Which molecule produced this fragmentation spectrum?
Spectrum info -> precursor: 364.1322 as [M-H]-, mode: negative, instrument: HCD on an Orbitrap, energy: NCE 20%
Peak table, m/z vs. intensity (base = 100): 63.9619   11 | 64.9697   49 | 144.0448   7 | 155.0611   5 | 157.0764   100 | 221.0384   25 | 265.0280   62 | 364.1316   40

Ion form [M-H]-; neutral M computed as 364.1322 + 1.0073 = 365.1395.
Mass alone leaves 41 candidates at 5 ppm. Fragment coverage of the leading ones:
C10H20FN9O3S +0.3 ppm, 74%
C13H19N9O2S +3.4 ppm, 76%
C17H23N3O4S -4.0 ppm, 100%
C15H17F2N7O2 -4.7 ppm, 77%
C9H25ClFN7O3S -4.8 ppm, 97%
Best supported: C17H23N3O4S, mass error -4.0 ppm, RDBE 8.
Working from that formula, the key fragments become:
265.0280 C11H9N2O4S-, loss of C6H13N
221.0384 C10H9N2O2S-, loss of C7H13NO2
157.0764 C10H9N2-, loss of C7H13NO4S
155.0611 C10H7N2-, loss of C7H15NO4S
64.9697 HO2S-, loss of C17H21N3O2
63.9619 O2S-, loss of C17H22N3O2
Which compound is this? (2R)-3-(1H-indol-3-yl)-2-{[(4-methylpiperidin-1-yl)sulfonyl]amino}propanoic acid, C17H23N3O4S, SMILES CC1CCN(S(=O)(=O)NC(Cc2c[nH]c3ccccc23)C(=O)O)CC1.
